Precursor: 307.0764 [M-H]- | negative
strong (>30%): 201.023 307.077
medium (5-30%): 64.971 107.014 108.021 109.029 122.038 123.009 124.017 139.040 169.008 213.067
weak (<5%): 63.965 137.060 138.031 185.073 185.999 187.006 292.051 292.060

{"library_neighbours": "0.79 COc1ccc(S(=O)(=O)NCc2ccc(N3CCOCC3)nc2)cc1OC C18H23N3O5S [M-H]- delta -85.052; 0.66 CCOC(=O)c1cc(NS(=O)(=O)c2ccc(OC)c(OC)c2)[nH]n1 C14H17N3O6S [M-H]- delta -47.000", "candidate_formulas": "C14H16N2O4S (+1.9 ppm), C12H13FN6OS (-6.1 ppm), C15H17FN2S2 (+6.4 ppm); 63 CHNOPSFCl formulas within 10 ppm", "formula": "C14H16N2O4S", "fragments": "201.023 C8H9O4S-; 169.008 C6H5N2O2S-; 122.038 C7H6O2-; 64.971 HO2S-", "rdbe": "8", "smiles": "C(NS(=O)(=O)c1ccc(OC)c(OC)c1)c1ccncc1", "instrument": "Bruker timsTOF Pro 2", "collision_energy": "stepped 20/40/60 eV", "ccs": "173.2"}
